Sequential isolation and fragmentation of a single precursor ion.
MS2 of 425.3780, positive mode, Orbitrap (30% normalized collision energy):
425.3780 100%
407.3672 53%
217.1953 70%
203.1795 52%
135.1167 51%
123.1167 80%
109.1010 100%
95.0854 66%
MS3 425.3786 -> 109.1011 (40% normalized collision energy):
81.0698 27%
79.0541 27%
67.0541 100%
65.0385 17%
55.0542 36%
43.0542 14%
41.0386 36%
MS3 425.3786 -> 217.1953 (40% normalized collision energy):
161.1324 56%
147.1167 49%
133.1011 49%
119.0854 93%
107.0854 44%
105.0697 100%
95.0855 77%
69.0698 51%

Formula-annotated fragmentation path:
C30H49O+ -(C22H36O)-> C8H13+
C30H49O+ -(C14H24O)-> C16H25+
Question: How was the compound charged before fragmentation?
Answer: [M+H-2H2O]+
Question: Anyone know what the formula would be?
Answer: C30H52O3
Question: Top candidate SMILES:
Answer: OC(C)(CCC=C(C)C)C1CCC2(C)C1C(O)CC1C3(C)CCC(O)C(C)(C)C3CCC12C
Question: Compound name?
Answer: Protopanaxadiol
Question: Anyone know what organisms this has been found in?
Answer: Betula pendula, Betula platyphylla and 10 more
